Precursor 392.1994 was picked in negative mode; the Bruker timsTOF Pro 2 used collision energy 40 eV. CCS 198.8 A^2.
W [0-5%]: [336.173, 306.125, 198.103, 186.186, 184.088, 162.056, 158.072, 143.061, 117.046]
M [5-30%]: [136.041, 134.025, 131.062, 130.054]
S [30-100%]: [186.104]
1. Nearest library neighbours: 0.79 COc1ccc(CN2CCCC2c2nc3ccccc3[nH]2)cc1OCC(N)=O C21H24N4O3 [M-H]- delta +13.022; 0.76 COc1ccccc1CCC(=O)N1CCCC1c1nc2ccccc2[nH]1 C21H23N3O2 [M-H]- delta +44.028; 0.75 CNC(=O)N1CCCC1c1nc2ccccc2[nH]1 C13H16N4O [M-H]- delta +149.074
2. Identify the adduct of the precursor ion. [M-H]-
3. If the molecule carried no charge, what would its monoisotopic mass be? 393.2052
4. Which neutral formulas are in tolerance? C23H27F4N (-3.3 ppm), C23H27N3O3 (+3.6 ppm), C18H36ClN3S2 (+7.0 ppm), C20H29ClFN5 (-7.3 ppm), C21H26F3N3O (+9.9 ppm); 62 CHNOPSFCl formulas within 10 ppm
5. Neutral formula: C23H27N3O3
6. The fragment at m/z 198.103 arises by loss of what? C11H14O3
7. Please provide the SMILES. CCOc1cc(CN2CCCC2c2nc3ccccc3[nH]2)ccc1OC(=O)CC
